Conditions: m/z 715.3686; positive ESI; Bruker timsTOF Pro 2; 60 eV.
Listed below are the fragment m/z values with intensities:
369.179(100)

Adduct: [2M+Na]+
Formula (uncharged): C19H26N2O4
For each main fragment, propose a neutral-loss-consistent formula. 369.179 C19H26N2NaO4+
